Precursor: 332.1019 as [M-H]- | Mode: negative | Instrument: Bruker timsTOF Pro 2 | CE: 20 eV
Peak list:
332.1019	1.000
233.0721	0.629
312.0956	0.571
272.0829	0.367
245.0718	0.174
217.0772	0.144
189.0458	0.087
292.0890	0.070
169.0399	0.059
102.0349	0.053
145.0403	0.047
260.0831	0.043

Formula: C17H14F3N3O
Smiles: N#Cc1ccccc1CNc1ccccc1C(=O)NCC(F)(F)F
Name: 2-{[(2-cyanophenyl)methyl]amino}-N-(2,2,2-trifluoroethyl)benzamide
